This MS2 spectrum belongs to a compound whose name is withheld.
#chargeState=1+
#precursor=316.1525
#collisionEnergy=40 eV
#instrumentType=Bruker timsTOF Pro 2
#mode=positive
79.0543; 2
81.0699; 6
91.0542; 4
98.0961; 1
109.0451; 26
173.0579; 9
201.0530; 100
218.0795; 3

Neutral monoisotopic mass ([M+H]+): 316.1525 - 1.0073 = 315.1452 Da
How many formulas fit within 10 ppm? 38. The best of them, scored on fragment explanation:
C11H18FN7O3 -0.9 ppm, 100%
C16H20F3NO2 +1.9 ppm, 100%
C16H23F2NOS -5.1 ppm, 94%
C19H19F2NO +5.6 ppm, 94%
In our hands C16H20F3NO2 and C11H18FN7O3 covered the product ions equally; we went with C16H20F3NO2 (+1.9 ppm, RDBE 6).
Consistent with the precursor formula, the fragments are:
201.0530 C10H8F3O+, loss of C6H13NO
173.0579 C9H8F3+, loss of C7H13NO2
91.0542 C7H7+, loss of C9H14F3NO2; benzyl/tropylium
81.0699 C6H9+, loss of C10H12F3NO2
Q: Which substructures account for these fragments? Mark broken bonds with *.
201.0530 *C(=O)c1ccc(CCC(F)(F)F)cc1
173.0579 *c1ccc(CCC(F)(F)F)cc1
91.0542 *Cc1ccc(*)cc1
81.0699 *CC1CCCC1*
Structure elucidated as O=C(NC1CCCC1CO)c1ccc(CCC(F)(F)F)cc1; its formula is C16H20F3NO2.
Similar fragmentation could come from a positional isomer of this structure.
